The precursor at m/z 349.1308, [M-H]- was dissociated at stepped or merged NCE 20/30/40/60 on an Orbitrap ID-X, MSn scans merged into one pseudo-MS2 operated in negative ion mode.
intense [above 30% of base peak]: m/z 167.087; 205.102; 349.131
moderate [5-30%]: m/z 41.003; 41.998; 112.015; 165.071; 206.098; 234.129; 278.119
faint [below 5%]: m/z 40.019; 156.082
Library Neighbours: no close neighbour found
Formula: C19H18N4O3
Fragments: 167.087 C13H11-; 112.015 C3H2N3O2-; 41.998 CNO-
Diagnostic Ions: 41.998 = cyanate
Smiles: O=C(NCCC(c1ccccc1)c1ccccc1)c1n[nH]c(=O)[nH]c1=O
